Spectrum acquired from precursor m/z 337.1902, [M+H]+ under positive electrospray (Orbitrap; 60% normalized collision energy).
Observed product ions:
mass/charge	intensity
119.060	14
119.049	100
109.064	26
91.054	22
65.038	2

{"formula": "C21H24N2O2", "smiles": "Cc1cccc(C(=O)N2CCCN(C(=O)c3cccc(C)c3)CC2)c1"}
